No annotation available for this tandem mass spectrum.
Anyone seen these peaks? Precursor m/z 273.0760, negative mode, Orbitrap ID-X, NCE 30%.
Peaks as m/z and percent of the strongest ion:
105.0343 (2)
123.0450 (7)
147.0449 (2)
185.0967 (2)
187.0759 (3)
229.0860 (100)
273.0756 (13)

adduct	[M-H]-
formula	C15H14O5
groups	carboxylic acid, phenol, benzene ring
smiles	Cc1cc(O)cc(Oc2cc(C)c(C(=O)O)c(O)c2)c1
name	10-deoxygerfelin
